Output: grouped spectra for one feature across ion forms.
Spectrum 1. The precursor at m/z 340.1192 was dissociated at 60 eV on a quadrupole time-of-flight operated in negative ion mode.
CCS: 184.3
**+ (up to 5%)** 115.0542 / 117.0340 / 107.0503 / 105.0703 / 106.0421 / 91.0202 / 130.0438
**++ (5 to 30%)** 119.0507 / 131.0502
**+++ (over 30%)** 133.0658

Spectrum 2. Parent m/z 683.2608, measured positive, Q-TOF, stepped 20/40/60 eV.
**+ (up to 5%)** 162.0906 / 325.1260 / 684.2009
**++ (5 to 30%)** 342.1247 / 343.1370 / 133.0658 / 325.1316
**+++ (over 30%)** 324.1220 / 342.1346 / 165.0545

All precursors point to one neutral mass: 341.1265 from 340.1192 as [M-H]-; 341.1268 from 683.2608 as [2M+H]+.
{"formula": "C19H19NO5", "fragments": "from the [M-H]- precursor, 133.0658 C9H9O-; 131.0502 C9H7O-; 119.0507 C8H7O-; 117.0340 C8H5O-; 115.0542 C9H7-", "smiles": "COc1ccc(CNC(=O)C2CCOc3ccccc32)cc1C(=O)O"}
